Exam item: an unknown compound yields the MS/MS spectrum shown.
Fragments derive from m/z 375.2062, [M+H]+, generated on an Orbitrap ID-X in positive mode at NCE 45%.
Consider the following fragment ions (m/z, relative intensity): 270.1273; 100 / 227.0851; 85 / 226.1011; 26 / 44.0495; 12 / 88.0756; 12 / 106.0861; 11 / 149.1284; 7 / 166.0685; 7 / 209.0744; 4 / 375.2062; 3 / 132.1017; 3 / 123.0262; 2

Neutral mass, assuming [M+H]+: 375.2062 - 1.0073 = 374.1989 Da.
Candidate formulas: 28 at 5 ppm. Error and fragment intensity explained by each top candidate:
C16H30N4O4S +0.4 ppm, 100%
C24H26N2O2 -1.3 ppm, 85%
C15H32ClFN2O5 +1.5 ppm, 95%
With C16H30N4O4S, the peak at m/z 166.0685 becomes C9H12NS+; with C15H32ClFN2O5 it stays unassigned.
With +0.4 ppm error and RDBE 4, C16H30N4O4S fits the fragments better than the alternatives.
Product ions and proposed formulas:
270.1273 C12H20N3O2S+, loss of C4H11NO2
227.0851 C10H15N2O2S+, loss of C6H16N2O2
226.1011 C10H16N3OS+, loss of C6H15NO3
88.0756 C4H10NO+, loss of C12H21N3O3S
44.0495 C2H6N+, loss of C14H25N3O4S
For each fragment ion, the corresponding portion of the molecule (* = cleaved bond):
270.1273 *CCNC(=O)CCCCC1SCC2NC(=O)NC21
227.0851 *C(=O)CCCCC1SCC2NC(=O)NC21
88.0756 *CCOCCN
Our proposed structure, NCCOCCOCCNC(=O)CCCCC1SCC2NC(=O)NC21, matches the formula C16H30N4O4S.
